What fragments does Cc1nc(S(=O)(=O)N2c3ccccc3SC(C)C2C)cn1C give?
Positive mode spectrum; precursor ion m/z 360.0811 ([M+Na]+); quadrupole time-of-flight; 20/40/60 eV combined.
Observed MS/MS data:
strong (>30%): 360.0830 [C15H19N3NaO2S2+] 119.0585 [C5H8N2Na+]
medium (5-30%): 178.0680 [C10H12NS+] 163.0447 [C9H9NS+] 145.0888 [C10H11N+] 134.0463 118.0507 [C5H7N2Na+]
weak (<5%): 162.0368 [C9H8NS+]
